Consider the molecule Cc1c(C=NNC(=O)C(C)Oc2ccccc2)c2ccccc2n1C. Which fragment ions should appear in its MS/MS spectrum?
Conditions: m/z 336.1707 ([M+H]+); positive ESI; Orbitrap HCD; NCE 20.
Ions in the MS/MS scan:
moz 171.092; y 173; annotation C11H11N2+
moz 188.118; y 28; annotation C11H14N3+
moz 199.123; y 32
moz 214.134; y 634; annotation C13H16N3+
moz 242.129; y 242; annotation C14H16N3O+
moz 243.137; y 78
moz 336.171; y 999; annotation C20H22N3O2+
